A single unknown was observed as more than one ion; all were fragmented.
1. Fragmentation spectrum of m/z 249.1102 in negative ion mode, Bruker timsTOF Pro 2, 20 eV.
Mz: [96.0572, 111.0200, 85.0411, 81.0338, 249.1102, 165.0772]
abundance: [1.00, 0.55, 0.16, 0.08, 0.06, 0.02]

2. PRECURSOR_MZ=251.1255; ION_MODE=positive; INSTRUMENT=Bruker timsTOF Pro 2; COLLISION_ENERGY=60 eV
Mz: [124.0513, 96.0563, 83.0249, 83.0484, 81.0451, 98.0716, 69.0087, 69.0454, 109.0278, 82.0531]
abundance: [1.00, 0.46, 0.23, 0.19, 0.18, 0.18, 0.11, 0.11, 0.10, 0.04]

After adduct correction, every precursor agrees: 250.1175 from 249.1102 as [M-H]-, 250.1182 from 251.1255 as [M+H]+.
Q: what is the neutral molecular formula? C10H14N6O2
Annotate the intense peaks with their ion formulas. from the [M-H]- precursor, 96.0572 C4H6N3-; 85.0411 C3H5N2O-
Deduced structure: o1nc(C)nc1C(C)NC(=O)Nc1ccnn1C
